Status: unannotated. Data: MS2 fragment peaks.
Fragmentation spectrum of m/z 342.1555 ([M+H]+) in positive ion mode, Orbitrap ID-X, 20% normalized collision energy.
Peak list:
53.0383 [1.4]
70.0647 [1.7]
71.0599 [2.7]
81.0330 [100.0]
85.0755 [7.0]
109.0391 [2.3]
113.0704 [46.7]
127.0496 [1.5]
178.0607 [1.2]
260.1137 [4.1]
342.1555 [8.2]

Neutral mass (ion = [M+H]+): 342.1555 - 1.0073 = 341.1482 Da.
Mass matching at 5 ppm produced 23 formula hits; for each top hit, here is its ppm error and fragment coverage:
C12H20ClN9O +0.8 ppm, 100%
C11H20N9O2P +1.4 ppm, 100%
C17H19N5O3 -1.7 ppm, 100%
Tied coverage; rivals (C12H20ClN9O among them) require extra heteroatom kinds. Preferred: C17H19N5O3, -1.7 ppm, RDBE 11.
Going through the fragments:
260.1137 C12H14N5O2+, loss of C5H6O
113.0704 C5H9N2O+, loss of C12H11N3O2
85.0755 C4H9N2+, loss of C13H11N3O3
81.0330 C5H5O+, loss of C12H15N5O2
Parts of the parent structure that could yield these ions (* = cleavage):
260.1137 *N1CCN(C(=O)c2cc(-c3ccn(C)n3)on2)CC1
113.0704 *C(=O)N1CCN(*)CC1
85.0755 *N1CCN(*)CC1
81.0330 *Cc1ccco1
Structure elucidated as Cn1ccc(-c2cc(C(=O)N3CCN(Cc4ccco4)CC3)no2)n1; its formula is C17H19N5O3.
